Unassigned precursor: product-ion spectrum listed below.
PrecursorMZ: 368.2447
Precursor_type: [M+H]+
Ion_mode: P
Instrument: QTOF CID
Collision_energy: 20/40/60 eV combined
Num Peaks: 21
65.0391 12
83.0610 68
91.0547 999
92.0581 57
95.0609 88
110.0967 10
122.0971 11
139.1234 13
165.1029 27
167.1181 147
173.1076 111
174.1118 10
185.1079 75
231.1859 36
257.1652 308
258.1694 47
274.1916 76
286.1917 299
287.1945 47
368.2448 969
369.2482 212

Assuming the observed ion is [M+H]+, M is 368.2447 - 1.0073 = 367.2374 Da.
We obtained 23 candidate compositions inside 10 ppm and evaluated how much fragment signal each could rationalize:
C21H29N5O +0.6 ppm, 82%
C18H30FN5O2 -2.5 ppm, 58%
C19H34N3O2P -3.9 ppm, 63%
C14H34N5O4P +7.0 ppm, 78%
C18H33N5OS -8.6 ppm, 56%
C21H29N5O accounts for the largest share of fragment intensity and is selected (+0.6 ppm, RDBE 10).
Fragment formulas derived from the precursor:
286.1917 C17H24N3O+, loss of C4H6N2
274.1916 C16H24N3O+, loss of C5H6N2
257.1652 C16H21N2O+, loss of C5H9N3
231.1859 C15H23N2+, loss of C6H7N3O
167.1181 C9H15N2O+, loss of C12H15N3
95.0609 C5H7N2+, loss of C16H23N3O
91.0547 C7H7+, loss of C14H23N5O; benzyl/tropylium
83.0610 C4H7N2+, loss of C17H23N3O
Cleaved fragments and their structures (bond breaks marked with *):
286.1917 *CNC(=O)N1CCC2(CCN(Cc3ccccc3)CC2)C1
274.1916 *NC(=O)N1CCC2(CCN(Cc3ccccc3)CC2)C1
257.1652 *C(=O)N1CCC2(CCN(Cc3ccccc3)CC2)C1
231.1859 *N1CCC2(CCN(Cc3ccccc3)CC2)C1
Here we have 8-benzyl-N-[(3-methyl-1H-pyrazol-4-yl)methyl]-2,8-diazaspiro[4.5]decane-2-carboxamide, C21H29N5O, whose SMILES is Cc1n[nH]cc1CNC(=O)N1CCC2(CCN(Cc3ccccc3)CC2)C1.
